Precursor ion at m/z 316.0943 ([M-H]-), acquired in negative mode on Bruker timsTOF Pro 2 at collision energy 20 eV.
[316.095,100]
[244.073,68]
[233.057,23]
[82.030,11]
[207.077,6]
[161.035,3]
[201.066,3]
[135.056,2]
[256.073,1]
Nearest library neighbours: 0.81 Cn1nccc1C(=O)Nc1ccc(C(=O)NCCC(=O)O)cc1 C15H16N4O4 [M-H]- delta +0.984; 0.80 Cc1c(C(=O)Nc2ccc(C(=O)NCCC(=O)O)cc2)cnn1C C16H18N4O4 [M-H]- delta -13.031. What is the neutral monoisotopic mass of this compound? 317.1012. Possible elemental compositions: C15H15N3O5 (+1.3 ppm), C9H16N7O4P (+4.5 ppm), C15H24ClNS2 (-7.2 ppm), C15H15F4NO2 (-7.3 ppm); 51 CHNOPSFCl formulas within 10 ppm. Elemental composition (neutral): C15H15N3O5. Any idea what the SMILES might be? Cc1ocnc1C(=O)Nc1ccc(C(=O)NCCC(=O)O)cc1.
